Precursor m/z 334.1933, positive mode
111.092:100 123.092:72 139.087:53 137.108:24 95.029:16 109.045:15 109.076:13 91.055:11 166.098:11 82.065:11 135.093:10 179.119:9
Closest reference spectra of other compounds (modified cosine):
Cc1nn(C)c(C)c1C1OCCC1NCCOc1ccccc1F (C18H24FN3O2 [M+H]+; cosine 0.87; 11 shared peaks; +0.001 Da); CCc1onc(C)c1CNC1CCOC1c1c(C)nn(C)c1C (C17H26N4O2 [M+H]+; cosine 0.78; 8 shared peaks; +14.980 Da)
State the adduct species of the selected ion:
[M+H]+
What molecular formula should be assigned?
C18H24FN3O2
Annotate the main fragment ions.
139.087 C7H11N2O+, 123.092 C7H11N2+, 111.092 C6H11N2+
Present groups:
secondary amine; benzene ring; pyrazole; aryl fluoride
Structure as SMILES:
Cc1nn(C)c(C)c1C1OCCC1NCCOc1ccc(F)cc1
Instrument:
Bruker timsTOF Pro 2
Energy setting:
60 eV
CCS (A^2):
170.9
